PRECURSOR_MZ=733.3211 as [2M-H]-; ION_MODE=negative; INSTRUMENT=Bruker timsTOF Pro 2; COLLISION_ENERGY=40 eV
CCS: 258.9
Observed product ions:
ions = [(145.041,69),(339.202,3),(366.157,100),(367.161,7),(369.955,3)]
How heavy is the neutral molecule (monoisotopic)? 367.1644
Molecular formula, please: C19H21N5O3
What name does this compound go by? 3-(5-phenyl-1,2,4-oxadiazol-3-yl)-4-[5-(propan-2-yl)-1H-pyrazole-3-carbonyl]morpholine
Putative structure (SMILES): o1nc(C2COCCN2C(=O)c2cc(C(C)C)[nH]n2)nc1-c1ccccc1
